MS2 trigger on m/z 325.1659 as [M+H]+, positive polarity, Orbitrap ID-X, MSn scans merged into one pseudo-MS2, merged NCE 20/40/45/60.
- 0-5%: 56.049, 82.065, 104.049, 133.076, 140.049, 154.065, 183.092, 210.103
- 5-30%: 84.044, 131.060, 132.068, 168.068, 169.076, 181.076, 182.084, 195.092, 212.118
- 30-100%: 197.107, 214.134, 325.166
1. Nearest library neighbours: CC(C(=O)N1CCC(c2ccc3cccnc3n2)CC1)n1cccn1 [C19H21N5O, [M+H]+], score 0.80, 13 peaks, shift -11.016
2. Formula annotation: C18H20N4O2
3. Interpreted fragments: 214.134 C13H16N3+, 197.107 C13H13N2+, 84.044 C4H6NO+
4. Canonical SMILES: O=C1CCC(C(=O)N2CCC(c3ccc4cccnc4n3)CC2)N1
